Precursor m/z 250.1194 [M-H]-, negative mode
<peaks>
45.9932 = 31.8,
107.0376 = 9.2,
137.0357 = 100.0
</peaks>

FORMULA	C12H17N3O3
FRAGMENTS	137.0357 C6H5N2O2-; 107.0376 C6H5NO-; 45.9932 NO2-
RDBE	6
CLASS	Organic acids and derivatives > Carboxylic acids and derivatives
SMILES	CC(C)CC(N)C(=O)Nc1ccc([N+](=O)[O-])cc1
INSTRUMENT	Orbitrap ID-X
COLLISION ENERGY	NCE 60
